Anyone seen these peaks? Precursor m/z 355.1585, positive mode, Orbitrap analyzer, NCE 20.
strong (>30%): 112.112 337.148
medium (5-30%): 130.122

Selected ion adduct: [M+H]+
Calc. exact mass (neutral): 354.1510
Possible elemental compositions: C18H24ClFN2O2 (+0.5 ppm), C13H21F3N4O4 (-0.8 ppm), C21H23ClN2O (+3.8 ppm); 33 CHNOPSFCl formulas within 5 ppm
Anyone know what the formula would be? C18H24ClFN2O2
Annotate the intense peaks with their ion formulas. 337.148 C18H23ClFN2O+; 130.122 C7H16NO+; 112.112 C7H14N+
Mass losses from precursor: H2O (water) to 337.148
Groups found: alcohol; urea; benzene ring; aryl fluoride; aryl chloride
Assigned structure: CN(CC1(O)CCCC1)C(=O)NC1CC(c2ccc(F)c(Cl)c2)C1
